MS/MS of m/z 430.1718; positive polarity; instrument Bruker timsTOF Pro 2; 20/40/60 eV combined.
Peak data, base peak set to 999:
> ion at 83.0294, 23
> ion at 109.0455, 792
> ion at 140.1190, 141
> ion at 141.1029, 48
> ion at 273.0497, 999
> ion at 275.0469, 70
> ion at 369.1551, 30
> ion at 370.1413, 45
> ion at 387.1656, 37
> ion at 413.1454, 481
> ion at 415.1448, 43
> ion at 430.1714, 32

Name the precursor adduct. [M+H]+. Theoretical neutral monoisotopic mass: 429.1635. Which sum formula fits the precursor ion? C21H25FN5O2S+. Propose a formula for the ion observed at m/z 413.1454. C21H22FN4O2S+. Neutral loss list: H3N (ammonia) to 413.1454. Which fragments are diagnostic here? 109.0455 = fluorobenzyl. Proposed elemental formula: C21H24FN5O2S. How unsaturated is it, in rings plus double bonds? 12. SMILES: Cc1nn(Cc2ccc(F)cc2)c2sc(C(=O)N3CCCCC3CNC(N)=O)cc12. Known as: [(1-{1-[(4-fluorophenyl)methyl]-3-methyl-1H-thieno[2,3-c]pyrazole-5-carbonyl}piperidin-2-yl)methyl]urea.
